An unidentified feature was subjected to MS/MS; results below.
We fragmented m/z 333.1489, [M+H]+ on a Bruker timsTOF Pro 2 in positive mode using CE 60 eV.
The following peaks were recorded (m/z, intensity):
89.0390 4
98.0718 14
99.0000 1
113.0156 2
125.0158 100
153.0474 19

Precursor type [M+H]+; M(neutral) = 333.1489 - 1.0073 = 332.1416 Da.
Formula: C17H21ClN4O, +3.7 ppm, RDBE 9 (one of 58 candidates at 10 ppm).
Going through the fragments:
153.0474 C9H10Cl+, loss of C8H12N4O
125.0158 C7H6Cl+, loss of C10H16N4O; chlorobenzyl
98.0718 C4H8N3+, loss of C13H14ClNO
The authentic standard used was 2-(3-chlorophenyl)-1-[3-(3,5-dimethyl-1H-1,2,4-triazol-1-yl)azetidin-1-yl]-2-methylpropan-1-one, C17H21ClN4O, SMILES Cc1nc(C)n(C2CN(C(=O)C(C)(C)c3cccc(Cl)c3)C2)n1.
